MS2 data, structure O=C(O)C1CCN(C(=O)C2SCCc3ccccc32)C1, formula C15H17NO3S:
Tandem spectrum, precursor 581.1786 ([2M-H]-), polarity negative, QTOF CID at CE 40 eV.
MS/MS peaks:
[290.0849, 1000]
[114.0568, 375]
[149.0415, 33]
[246.0963, 23]
CCS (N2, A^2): 231.7
